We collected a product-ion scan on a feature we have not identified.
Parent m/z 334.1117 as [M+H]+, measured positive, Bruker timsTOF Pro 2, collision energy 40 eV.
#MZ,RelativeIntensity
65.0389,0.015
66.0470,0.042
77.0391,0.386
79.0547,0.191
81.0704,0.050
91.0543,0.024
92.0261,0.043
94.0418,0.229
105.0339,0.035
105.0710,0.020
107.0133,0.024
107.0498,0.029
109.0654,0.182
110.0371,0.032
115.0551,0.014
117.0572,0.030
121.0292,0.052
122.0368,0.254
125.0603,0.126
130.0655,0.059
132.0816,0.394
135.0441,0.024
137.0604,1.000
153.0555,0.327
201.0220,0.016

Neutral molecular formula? C17H19NO4S
What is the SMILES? COc1ccc(S(=O)(=O)N2CCc3ccccc3C2)cc1OC
Exam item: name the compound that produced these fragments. 2-(3,4-dimethoxybenzenesulfonyl)-1,2,3,4-tetrahydroisoquinoline
